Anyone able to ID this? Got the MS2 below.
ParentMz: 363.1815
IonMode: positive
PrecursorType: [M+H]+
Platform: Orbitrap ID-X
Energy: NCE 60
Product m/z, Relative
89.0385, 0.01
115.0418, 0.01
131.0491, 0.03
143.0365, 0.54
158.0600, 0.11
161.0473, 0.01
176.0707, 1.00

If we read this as [M+H]+, the neutral should be 363.1815 - 1.0073 = 362.1742 Da.
33 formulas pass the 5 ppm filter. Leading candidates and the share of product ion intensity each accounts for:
C21H22N4O2 -0.1 ppm, 100%
C12H24FN8O2P -0.5 ppm, 94%
C11H20F2N10O2 +1.0 ppm, 94%
C18H23FN4O3 -3.3 ppm, 100%
C19H27N2O3P -4.7 ppm, 100%
Rather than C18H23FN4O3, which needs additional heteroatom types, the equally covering C21H22N4O2 is selected (-0.1 ppm, RDBE 13).
Subformula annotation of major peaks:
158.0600 C10H8NO+, loss of C11H15N3O
143.0365 C9H5NO+, loss of C12H18N3O
Here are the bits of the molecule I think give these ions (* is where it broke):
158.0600 *c1cc2ccccc2c(OC)n1
143.0365 *Oc1nc(*)cc2ccccc12
Conclusion: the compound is Cc1ccncc1N1CCN(C(=O)c2cc3ccccc3c(OC)n2)CC1, formula C21H22N4O2.
